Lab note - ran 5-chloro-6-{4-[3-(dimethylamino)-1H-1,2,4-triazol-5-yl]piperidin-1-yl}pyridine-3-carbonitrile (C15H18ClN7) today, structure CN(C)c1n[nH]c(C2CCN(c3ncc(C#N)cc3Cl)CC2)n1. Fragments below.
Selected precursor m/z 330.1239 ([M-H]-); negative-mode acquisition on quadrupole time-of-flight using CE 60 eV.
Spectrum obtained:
{"peak_list": {"168.0558": 4, "165.1144": 6, "152.0024": 39, "150.0910": 28, "149.0836": 19, "144.0574": 2, "142.0411": 8, "121.0514": 3, "118.0406": 7, "117.0458": 10, "116.0255": 100, "89.0142": 18}}
CCS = 183.7
